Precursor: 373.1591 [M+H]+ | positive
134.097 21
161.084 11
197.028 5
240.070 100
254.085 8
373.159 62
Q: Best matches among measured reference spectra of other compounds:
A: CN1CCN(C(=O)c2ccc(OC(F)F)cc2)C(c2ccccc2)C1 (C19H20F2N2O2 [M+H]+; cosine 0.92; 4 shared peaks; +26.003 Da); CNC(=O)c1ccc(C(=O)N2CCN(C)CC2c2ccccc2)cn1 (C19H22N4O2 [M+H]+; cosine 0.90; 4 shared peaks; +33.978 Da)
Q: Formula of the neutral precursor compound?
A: C20H24N2O3S
Q: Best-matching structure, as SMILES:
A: CN1CCN(C(=O)c2ccc(CS(C)(=O)=O)cc2)C(c2ccccc2)C1
Q: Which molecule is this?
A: 1-[4-(methanesulfonylmethyl)benzoyl]-4-methyl-2-phenylpiperazine
Q: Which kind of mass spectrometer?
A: Bruker timsTOF Pro 2
Q: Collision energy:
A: 20 eV
Q: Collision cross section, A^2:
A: 193.9
